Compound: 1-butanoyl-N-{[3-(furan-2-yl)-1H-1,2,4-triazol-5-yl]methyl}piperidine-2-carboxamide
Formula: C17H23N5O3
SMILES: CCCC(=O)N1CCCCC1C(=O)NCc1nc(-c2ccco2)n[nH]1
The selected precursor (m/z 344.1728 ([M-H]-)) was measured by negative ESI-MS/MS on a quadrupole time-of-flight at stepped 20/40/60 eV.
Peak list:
S > 30 %: [127.088 [C6H11N2O-]	163.063 [C7H7N4O-]	274.131 [C13H16N5O2-]	344.173 [C17H22N5O3-]]
M 5–30 %: [134.037 [C6H4N3O-]]
W ≤ 5 %: [135.067 [C6H7N4-]	147.043 [C9H7O2-]	164.046	197.129 [C10H17N2O2-]]
CCS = 186.4
